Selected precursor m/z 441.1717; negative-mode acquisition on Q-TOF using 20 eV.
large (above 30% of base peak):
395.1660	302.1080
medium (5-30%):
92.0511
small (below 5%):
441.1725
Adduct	[M+HCOO]-
Formula	C20H24N6OS
Precursor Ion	C21H25N6O3S-
Fragments	395.1660 C20H23N6OS-; 302.1080 C14H16N5OS-; 92.0511 C6H6N-
Rdbe	12
Smiles	Cn1cc(-c2csc(CN3CCC(NC(=O)Nc4ccccc4)CC3)n2)cn1
